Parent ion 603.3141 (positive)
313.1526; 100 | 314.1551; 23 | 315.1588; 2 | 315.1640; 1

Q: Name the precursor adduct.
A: [2M+Na]+
Q: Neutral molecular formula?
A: C16H22N2O3
Q: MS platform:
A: Bruker timsTOF Pro 2
Q: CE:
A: 20/40/60 eV combined
Q: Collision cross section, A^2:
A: 254.1
